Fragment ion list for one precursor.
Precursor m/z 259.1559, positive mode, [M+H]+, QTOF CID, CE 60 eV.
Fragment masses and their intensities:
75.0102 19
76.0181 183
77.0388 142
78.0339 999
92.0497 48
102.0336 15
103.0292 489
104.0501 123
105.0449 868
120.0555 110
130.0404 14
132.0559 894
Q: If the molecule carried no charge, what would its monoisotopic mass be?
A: 258.1481
Q: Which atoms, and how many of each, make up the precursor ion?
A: C14H19N4O+
Q: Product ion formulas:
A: 132.0559 C7H6N3+, 120.0555 C6H6N3+, 104.0501 C7H6N+, 103.0292 C6H3N2+, 92.0497 C6H6N+, 78.0339 C5H4N+
Q: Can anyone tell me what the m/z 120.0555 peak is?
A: C6H6N3+
Q: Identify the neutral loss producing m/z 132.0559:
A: C7H13NO
Q: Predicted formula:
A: C14H18N4O
Q: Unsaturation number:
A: 8
Q: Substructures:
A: amide, pyridine, pyrazole
Q: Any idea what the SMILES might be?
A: CC1CC(CNC(=O)Cn2ncc3cccnc32)C1
Q: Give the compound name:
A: N-[(3-methylcyclobutyl)methyl]-2-{1H-pyrazolo[3,4-b]pyridin-1-yl}acetamide
